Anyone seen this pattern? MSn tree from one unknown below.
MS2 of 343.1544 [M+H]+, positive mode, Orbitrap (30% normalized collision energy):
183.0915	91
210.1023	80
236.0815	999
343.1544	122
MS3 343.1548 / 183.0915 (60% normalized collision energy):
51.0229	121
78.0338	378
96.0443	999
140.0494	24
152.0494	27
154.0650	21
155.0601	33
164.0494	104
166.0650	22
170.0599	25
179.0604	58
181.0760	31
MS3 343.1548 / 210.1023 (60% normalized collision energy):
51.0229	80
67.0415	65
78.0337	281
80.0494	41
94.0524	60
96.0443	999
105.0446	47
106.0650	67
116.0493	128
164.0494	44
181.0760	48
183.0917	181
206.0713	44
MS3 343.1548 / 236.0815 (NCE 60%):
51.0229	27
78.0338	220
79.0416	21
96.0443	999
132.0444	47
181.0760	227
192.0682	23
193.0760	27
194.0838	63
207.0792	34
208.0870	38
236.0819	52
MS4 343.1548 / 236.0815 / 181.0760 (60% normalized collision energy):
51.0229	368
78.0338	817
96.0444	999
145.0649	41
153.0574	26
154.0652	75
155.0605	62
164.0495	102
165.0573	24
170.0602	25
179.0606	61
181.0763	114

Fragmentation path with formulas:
C21H19N4O+, minus C8H7NO gives C13H12N3+
C21H19N4O+, minus C7H9N gives C14H10N3O+, minus C2HNO gives C12H9N2+
Provide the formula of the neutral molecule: C21H18N4O. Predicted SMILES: O=C(NCc1ccccc1)Nc1c(-c2ccccc2)nc2ccccn12. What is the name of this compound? 1-BENZYL-3-{2-PHENYLIMIDAZO[1,2-A]PYRIDIN-3-YL}UREA.
